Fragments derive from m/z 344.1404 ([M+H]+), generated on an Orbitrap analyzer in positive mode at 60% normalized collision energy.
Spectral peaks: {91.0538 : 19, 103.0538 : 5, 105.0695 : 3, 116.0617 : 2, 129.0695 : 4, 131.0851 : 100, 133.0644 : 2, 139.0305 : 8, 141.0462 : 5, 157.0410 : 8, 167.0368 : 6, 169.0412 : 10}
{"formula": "C20H22ClNO2", "groups": "amide, benzene ring, aryl chloride", "smiles": "Cc1cc(OCC(=O)NC2CCCc3ccccc32)cc(C)c1Cl", "name": "2-(4-chloro-3,5-dimethylphenoxy)-N-(1,2,3,4-tetrahydronaphthalen-1-yl)acetamide"}
